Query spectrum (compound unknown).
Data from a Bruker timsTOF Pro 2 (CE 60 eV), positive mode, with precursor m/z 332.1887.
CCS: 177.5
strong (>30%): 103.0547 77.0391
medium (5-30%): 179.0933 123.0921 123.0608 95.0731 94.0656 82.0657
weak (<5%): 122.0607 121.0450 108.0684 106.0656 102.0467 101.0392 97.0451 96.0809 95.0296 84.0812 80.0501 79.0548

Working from [M+H]+: M = 332.1887 - 1.0073 = 331.1814 Da.
Taking C17H22FN5O from the 25 candidates at 10 ppm (+1.8 ppm error, RDBE 9).
Can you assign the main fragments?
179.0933 C8H11N4O+, loss of C9H12FN
123.0608 C8H8F+, loss of C9H15N5O
103.0547 C8H7+, loss of C9H16FN5O
96.0809 C6H10N+, loss of C11H13FN4O
82.0657 C5H8N+, loss of C12H15FN4O
77.0391 C6H5+, loss of C11H18FN5O; phenyl
Pieces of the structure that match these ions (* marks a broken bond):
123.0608 *C(C)c1ccccc1F
103.0547 *c1ccccc1C(*)C
82.0657 *C1CCN(*)CC1
77.0391 *c1ccccc1*
Output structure CNC(=O)c1nc(C2CCN(C(C)c3ccccc3F)CC2)n[nH]1, formula C17H22FN5O.
